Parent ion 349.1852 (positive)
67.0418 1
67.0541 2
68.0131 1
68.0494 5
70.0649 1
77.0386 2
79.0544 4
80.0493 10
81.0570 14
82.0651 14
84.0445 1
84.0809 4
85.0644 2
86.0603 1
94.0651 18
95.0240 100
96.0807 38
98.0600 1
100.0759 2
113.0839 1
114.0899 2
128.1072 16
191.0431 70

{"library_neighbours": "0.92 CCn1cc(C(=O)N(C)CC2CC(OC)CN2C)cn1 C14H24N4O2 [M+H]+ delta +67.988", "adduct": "[M+H]+", "candidate_formulas": "C15H23F3N4O2 (+1.8 ppm), C18H30F2S2 (+6.4 ppm), C17H30ClFN2S (-6.6 ppm); 43 CHNOPSFCl formulas within 10 ppm", "formula": "C15H23F3N4O2", "smiles": "COC1CC(CN(C)C(=O)c2cnn(CCC(F)(F)F)c2)N(C)C1", "instrument": "Bruker timsTOF Pro 2", "collision_energy": "60 eV", "ccs": "176.9"}
